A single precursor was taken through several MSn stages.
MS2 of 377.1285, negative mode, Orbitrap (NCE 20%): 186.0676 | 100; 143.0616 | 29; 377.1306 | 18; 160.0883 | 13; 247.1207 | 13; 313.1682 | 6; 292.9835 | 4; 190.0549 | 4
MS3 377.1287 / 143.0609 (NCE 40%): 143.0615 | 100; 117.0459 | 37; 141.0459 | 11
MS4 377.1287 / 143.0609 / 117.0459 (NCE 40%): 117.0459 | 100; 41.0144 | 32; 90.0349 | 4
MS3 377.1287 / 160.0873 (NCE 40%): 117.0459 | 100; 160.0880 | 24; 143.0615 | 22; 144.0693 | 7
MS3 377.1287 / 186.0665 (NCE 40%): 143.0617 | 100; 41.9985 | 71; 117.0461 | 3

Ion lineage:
C17H21N4O4S-, minus C8H11NO4S gives C9H10N3-
C17H21N4O4S-, minus C7H13NO3S gives C10H8N3O-
1. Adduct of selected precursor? [M-H]-
2. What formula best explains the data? C17H22N4O4S
3. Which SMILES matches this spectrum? C12(CCS(=O)(=O)C1)CN(C(=O)NC(C)c1nc3ccccc3[nH]1)CCO2
